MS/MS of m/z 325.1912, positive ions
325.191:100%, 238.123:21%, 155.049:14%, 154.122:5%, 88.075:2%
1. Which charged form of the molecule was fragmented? [M+H]+
2. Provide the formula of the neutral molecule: C20H24N2O2
3. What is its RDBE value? 10
4. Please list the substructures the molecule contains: amide, tertiary amine, benzene ring, morpholine
5. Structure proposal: O=C(NCC1(N2CCOCC2)CCC1)c1cccc2ccccc12
6. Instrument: Orbitrap ID-X
7. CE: NCE 20%
